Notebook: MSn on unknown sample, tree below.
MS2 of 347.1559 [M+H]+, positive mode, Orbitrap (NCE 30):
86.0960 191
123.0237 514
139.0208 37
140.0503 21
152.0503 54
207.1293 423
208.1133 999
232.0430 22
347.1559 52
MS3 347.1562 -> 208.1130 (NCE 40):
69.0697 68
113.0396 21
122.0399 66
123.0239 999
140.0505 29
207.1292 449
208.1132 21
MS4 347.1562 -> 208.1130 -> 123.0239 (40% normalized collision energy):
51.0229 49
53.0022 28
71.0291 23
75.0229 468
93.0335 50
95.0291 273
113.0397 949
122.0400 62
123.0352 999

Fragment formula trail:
C19H21F2N2O2+ -(C7H6FNO)-> C12H15FNO+ -(C5H11N)-> C7H4FO+
Based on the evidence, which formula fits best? C19H20F2N2O2. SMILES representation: CC(C)(CNC(=O)c1cccc(F)c1)CNC(=O)c1cccc(F)c1.
